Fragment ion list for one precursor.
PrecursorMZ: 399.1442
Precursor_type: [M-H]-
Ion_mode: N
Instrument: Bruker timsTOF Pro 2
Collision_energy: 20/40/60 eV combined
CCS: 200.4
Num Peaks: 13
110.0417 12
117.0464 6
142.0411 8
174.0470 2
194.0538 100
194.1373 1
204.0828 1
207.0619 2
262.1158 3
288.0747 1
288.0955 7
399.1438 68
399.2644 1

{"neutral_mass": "400.1511", "formula": "C21H19F3N4O", "rdbe": "13", "groups": "amide; benzene ring; piperidine; pyrimidine; aryl fluoride", "smiles": "O=C(Nc1ccc(F)cc1)C1CCN(c2nc(C(F)F)nc3ccccc23)CC1", "name": "1-[2-(difluoromethyl)quinazolin-4-yl]-N-(4-fluorophenyl)piperidine-4-carboxamide"}
